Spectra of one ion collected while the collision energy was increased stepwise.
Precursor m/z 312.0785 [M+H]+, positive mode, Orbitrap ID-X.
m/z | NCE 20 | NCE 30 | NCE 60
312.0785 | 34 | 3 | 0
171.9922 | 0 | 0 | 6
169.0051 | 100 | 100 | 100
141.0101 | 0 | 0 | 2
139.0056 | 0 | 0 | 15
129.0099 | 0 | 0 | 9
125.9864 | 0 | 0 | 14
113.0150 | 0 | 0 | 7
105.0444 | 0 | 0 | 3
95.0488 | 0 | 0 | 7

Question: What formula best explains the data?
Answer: C18H14ClNO2
Question: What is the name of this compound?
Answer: 5-chloro-2-methoxy-N-(2-naphthyl)benzamide
Question: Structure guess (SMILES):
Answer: COc1ccc(Cl)cc1C(=O)Nc1ccc2ccccc2c1
